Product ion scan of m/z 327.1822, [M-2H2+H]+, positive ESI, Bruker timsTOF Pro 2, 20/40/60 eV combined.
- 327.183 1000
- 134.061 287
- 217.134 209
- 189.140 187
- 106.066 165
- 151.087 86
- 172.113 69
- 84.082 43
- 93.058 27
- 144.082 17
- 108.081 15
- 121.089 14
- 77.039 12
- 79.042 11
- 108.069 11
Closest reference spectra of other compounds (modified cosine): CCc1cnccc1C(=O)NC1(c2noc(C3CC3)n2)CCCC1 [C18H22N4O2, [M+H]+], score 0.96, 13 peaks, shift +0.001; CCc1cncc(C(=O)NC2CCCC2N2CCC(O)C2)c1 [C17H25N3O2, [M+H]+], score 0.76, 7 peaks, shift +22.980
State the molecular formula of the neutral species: C18H26N4O2
What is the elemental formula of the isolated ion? C18H23N4O2+
Which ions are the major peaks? 172.113 C12H14N+; 151.087 C8H11N2O+; 134.061 C8H8NO+; 106.066 C7H8N+; 84.082 C5H10N+
What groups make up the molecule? alcohol; methoxy; secondary amine; benzene ring
Can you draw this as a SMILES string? n1nc(C2CC(O)C(CNCc3ccc(COC)cc3)C2)[nH]c1C
Title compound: (1R,2R)-2-[({[4-(methoxymethyl)phenyl]methyl}amino)methyl]-4-(5-methyl-4H-1,2,4-triazol-3-yl)cyclopentan-1-ol
